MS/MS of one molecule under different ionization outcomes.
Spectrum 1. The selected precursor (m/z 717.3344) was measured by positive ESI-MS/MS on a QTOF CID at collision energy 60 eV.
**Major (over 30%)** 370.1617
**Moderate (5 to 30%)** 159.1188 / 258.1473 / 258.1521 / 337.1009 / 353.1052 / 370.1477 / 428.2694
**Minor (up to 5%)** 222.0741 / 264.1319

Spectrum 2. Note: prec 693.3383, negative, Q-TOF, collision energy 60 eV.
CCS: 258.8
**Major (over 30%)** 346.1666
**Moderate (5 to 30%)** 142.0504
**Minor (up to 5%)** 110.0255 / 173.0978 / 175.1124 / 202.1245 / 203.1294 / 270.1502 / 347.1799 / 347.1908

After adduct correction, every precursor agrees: 347.1726 from 717.3344 as [2M+Na]+, 347.1728 from 693.3383 as [2M-H]-.
1. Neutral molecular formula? C19H25NO5
2. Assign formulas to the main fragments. from the [2M-H]- precursor, 346.1666 C19H24NO5-; 202.1245 C13H16NO-; 175.1124 C12H15O-; 173.0978 C12H13O-; 142.0504 C6H8NO3-
3. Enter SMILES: COc1ccc(C)cc1C1(CNC(=O)C2CC2C(=O)O)CCOCC1
